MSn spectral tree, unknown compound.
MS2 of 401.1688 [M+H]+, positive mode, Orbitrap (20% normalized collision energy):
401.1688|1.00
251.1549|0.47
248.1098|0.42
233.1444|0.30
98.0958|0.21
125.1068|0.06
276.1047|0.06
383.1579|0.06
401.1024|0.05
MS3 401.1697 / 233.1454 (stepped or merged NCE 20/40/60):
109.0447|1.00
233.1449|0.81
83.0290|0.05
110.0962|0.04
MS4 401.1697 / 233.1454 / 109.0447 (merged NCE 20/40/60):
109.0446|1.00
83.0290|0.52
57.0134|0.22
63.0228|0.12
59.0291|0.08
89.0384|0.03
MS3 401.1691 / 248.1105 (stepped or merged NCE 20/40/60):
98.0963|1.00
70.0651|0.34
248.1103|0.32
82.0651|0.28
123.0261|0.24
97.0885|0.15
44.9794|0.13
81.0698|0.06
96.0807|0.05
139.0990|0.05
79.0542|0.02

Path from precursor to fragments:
C22H26FN2O2S+, minus C8H8O2S gives C14H18FN2+, minus C7H12N2 gives C7H6F+
C22H26FN2O2S+, minus C8H8FNO gives C14H18NOS+
formula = C22H25FN2O2S
smiles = CC1(C(=O)NCc2cccc(F)c2)CCCN(C(=O)CSc2ccccc2)C1
name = N-[(3-FLUOROPHENYL)METHYL]-3-METHYL-1-[2-(PHENYLSULFANYL)ACETYL]PIPERIDINE-3-CARBOXAMIDE
